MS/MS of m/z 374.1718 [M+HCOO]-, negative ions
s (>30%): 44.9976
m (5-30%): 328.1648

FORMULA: C18H23N3O3
INSTRUMENT: Orbitrap ID-X
COLLISION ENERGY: NCE 15
